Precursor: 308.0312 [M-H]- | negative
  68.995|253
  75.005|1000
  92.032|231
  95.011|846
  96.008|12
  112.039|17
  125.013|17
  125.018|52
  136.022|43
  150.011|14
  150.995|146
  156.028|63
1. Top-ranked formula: C12H11ClF3NO3
2. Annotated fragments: 156.028 C4H5F3NO2-; 150.995 C8H4ClO-; 136.022 C4H4F2NO2-; 95.011 C3H2F3-; 92.032 C3H4F2N-; 75.005 C3HF2-; 68.995 CF3-
3. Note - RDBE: 6
4. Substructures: carboxylic acid, amide, benzene ring, trifluoromethyl, aryl chloride
5. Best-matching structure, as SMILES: O=C(O)CC(NC(=O)Cc1cccc(Cl)c1)C(F)(F)F
6. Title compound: 3-[2-(3-chlorophenyl)acetamido]-4,4,4-trifluorobutanoic acid
7. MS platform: Bruker timsTOF Pro 2
8. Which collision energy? 60 eV
9. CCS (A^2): 164.4
